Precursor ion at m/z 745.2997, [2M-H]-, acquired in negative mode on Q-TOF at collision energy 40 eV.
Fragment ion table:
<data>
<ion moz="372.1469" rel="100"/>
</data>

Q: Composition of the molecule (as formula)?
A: C21H19N5O2
Q: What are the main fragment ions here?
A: 372.1469 C21H18N5O2-
